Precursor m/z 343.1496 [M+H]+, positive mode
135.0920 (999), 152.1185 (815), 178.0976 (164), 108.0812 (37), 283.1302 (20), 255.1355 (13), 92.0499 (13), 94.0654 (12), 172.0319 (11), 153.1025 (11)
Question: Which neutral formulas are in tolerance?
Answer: C14H17F3N6O (+2.1 ppm), C13H27O8P (-5.9 ppm), C19H22N2O2S (+6.2 ppm); 63 CHNOPSFCl formulas within 10 ppm
Question: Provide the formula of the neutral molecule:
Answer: C14H17F3N6O
Question: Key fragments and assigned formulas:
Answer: 178.0976 C9H12N3O+, 152.1185 C8H14N3+, 135.0920 C8H11N2+
Question: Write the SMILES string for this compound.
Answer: CN(C)c1ccnc(CNC(=O)Nc2cn(C)nc2C(F)(F)F)c1
Question: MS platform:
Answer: Bruker timsTOF Pro 2
Question: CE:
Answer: 40 eV
Question: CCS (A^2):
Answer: 177.1
